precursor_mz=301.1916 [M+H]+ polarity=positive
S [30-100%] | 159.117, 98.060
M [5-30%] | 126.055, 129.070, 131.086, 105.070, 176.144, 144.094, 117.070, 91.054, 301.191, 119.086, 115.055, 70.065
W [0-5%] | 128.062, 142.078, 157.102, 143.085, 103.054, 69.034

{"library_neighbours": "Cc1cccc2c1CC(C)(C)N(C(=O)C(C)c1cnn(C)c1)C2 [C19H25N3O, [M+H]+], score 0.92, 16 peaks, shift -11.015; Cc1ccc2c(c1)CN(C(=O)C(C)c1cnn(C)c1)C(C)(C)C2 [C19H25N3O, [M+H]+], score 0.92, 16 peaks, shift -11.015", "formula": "C18H24N2O2", "fragments": "159.117 C12H15+; 126.055 C6H8NO2+; 98.060 C5H8NO+", "smiles": "c12ccc(C)cc1CN(C(=O)CN1CCCC1=O)C(C)(C)C2", "instrument": "Bruker timsTOF Pro 2", "collision_energy": "20/40/60 eV combined", "ccs": "173.0"}
